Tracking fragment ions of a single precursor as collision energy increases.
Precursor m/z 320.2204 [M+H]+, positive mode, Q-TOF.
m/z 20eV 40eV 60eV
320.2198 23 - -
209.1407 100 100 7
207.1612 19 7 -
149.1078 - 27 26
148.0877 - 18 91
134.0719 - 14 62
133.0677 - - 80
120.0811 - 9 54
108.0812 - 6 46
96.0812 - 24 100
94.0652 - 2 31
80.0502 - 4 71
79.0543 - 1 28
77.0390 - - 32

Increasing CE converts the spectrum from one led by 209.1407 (C10H17N4O+) to one led by 96.0812 (C6H10N+).
Which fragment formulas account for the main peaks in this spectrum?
209.1407 C10H17N4O+; 207.1612 C11H19N4+; 148.0877 C8H10N3+; 134.0719 C7H8N3+; 96.0812 C6H10N+; 94.0652 C6H8N+; 80.0502 C5H6N+; 79.0543 C6H7+
Best-fit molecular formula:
C15H25N7O
Resolved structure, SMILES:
COCc1n[nH]c(C2CCCCN2Cc2ncnn2C(C)C)n1
